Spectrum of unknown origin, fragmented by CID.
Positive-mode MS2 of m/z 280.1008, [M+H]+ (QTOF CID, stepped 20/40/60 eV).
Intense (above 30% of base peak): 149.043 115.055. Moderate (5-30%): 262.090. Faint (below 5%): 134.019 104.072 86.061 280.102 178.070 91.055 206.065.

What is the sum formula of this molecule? C14H17NO3S. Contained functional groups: carboxylic acid; amide; thioether; benzene ring. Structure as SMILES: CC(CNC(=O)C1SCCc2ccccc21)C(=O)O.
